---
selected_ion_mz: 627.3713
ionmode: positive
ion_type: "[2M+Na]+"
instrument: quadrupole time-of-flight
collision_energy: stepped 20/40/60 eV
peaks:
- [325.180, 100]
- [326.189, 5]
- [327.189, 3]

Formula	C17H23FN4
Precursor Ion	C34H46F2N8Na+
Rdbe	8
